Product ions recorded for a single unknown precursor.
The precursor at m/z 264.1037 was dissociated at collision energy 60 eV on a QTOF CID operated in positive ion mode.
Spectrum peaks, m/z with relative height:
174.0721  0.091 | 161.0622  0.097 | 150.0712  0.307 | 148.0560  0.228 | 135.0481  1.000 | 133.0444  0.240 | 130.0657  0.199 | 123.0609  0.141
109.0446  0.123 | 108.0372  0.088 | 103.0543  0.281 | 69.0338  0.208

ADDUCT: [M+H]+
PRECURSOR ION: C14H15FNO3+
DIAGNOSTIC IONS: 109.0446 = fluorobenzyl
FORMULA: C14H14FNO3
RDBE: 8
SMILES: O=C(O)C1Cc2cc(F)ccc2N(C(=O)C2CC2)C1
